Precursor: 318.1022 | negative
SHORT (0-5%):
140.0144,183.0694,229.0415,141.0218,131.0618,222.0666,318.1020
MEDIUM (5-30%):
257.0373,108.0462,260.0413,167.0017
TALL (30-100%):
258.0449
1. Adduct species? [M-H]-
2. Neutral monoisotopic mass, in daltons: 319.1088
3. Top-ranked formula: C16H18ClN3O2
4. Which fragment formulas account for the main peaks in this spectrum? 258.0449 C13H9ClN3O-; 183.0694 C9H12ClN2-; 167.0017 C7H4ClN2O-; 108.0462 C6H6NO-
5. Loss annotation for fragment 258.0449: C3H8O
6. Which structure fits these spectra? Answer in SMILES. c1(NC(C)C)c(Cl)cccc1NC(=O)c1ccc(C)[nH]c1=O
7. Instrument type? Bruker timsTOF Pro 2
8. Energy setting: 40 eV
9. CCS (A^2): 173.8
